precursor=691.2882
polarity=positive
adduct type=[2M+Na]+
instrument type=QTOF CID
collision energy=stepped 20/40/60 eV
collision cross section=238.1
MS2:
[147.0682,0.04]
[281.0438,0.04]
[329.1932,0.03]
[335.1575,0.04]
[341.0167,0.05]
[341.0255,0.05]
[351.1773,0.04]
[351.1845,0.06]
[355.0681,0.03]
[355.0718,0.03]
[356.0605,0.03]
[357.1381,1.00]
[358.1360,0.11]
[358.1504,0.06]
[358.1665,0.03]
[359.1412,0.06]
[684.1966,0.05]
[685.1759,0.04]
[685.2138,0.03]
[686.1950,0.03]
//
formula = C15H21F3N2O3
smiles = CCN(C(=O)CC1CCC(C(F)(F)F)CC1)C1CC(=O)NC1=O
name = N-(2,5-dioxopyrrolidin-3-yl)-N-ethyl-2-[4-(trifluoromethyl)cyclohexyl]acetamide
